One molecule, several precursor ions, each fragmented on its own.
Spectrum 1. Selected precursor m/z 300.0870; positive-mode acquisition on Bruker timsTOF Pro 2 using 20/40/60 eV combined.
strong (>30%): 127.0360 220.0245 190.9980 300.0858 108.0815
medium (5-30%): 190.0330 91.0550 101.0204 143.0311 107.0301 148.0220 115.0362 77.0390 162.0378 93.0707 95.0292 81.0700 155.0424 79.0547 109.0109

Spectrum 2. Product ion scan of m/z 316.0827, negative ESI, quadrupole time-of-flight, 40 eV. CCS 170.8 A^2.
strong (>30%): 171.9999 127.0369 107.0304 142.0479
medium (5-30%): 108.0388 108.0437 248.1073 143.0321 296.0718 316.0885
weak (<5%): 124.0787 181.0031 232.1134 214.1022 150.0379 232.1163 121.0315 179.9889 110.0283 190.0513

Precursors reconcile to 317.0903 from 300.0870 as [M+H-H2O]+; 317.0900 from 316.0827 as [M-H]-.
Q: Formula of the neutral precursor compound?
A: C14H17F2NO3S
Q: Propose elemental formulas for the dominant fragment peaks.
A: from the [M-H]- precursor, 171.9999 C7H5FO2S-; 127.0369 C7H5F2-; 107.0304 C7H4F-
Q: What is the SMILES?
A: Cc1cc(F)c(S(=O)(=O)NCC2CC3CCC2O3)cc1F
